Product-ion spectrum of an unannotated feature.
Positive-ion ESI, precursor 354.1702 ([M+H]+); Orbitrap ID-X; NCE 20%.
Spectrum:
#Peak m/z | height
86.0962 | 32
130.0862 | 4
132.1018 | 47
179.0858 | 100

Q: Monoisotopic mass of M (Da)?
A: 353.1627
Q: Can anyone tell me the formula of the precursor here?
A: C21H24NO4+
Q: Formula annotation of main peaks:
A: 179.0858 C14H11+, 132.1018 C6H14NO2+, 130.0862 C6H12NO2+, 86.0962 C5H12N+
Q: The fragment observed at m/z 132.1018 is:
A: C6H14NO2+
Q: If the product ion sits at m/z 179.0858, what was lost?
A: C7H13NO4
Q: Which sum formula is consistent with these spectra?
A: C21H23NO4
Q: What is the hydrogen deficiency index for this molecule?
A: 11
Q: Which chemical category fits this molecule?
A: Benzenoids > Fluorenes
Q: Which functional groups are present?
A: carboxylic acid; carbamate; benzene ring
Q: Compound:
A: Fmoc-N-Me-Val-OH
Q: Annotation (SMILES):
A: CC(C)C(C(=O)O)N(C)C(=O)OCC1c2ccccc2-c2ccccc21
